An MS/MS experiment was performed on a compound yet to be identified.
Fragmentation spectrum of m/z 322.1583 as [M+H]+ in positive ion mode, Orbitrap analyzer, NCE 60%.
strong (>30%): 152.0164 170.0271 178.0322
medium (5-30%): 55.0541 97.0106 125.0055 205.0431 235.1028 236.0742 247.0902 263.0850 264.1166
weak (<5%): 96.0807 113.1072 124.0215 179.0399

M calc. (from [M+H]+): 322.1583 - 1.0073 = 321.1510 Da
There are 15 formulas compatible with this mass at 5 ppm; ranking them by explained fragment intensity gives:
C16H23N3O2S -0.2 ppm, 100%
C13H24FN3O3S -3.8 ppm, 45%
C14H17F2N7 -1.0 ppm, 43%
C9H20FN9OS +4.6 ppm, 42%
C10H22F3N3O5 -0.4 ppm, 37%
Note: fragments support C16H23N3O2S best. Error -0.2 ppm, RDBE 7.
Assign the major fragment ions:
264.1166 C13H18N3OS+, loss of C3H6O
263.0850 C13H15N2O2S+, loss of C3H9N
247.0902 C13H15N2OS+, loss of C3H9NO
205.0431 C10H9N2OS+, loss of C6H15NO
55.0541 C4H7+, loss of C12H17N3O2S
It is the C16H23N3O2S compound drawn as CCCCCc1nc2sc3c(c2c(=O)n1N)CC(C)(C)OC3.
